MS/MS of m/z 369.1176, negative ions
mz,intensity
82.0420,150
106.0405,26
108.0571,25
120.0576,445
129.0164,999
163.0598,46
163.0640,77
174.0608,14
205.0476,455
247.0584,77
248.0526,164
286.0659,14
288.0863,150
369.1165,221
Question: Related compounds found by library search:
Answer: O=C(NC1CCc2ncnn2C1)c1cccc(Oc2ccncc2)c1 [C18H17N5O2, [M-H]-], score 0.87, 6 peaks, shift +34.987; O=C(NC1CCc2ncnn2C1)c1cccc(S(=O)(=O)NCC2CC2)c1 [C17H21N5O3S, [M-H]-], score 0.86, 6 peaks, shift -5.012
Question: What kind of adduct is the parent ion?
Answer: [M-H]-
Question: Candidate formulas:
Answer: C12H22F4O8 (-0.6 ppm), C19H16F2N4O2 (+2.0 ppm), C21H23ClN2S (-5.9 ppm), C14H25ClFN2O4P (+6.6 ppm), C14H19FN6O3S (+6.9 ppm); 119 CHNOPSFCl formulas within 10 ppm
Question: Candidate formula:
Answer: C19H16F2N4O2
Question: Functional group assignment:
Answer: amide; benzene ring; aryl fluoride
Question: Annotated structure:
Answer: N(C(=O)c1ccc(Oc2ccc(F)c(F)c2)cc1)C1CCc2ncnn2C1
Question: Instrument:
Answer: Bruker timsTOF Pro 2
Question: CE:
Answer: 40 eV
Question: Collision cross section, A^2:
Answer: 193.9
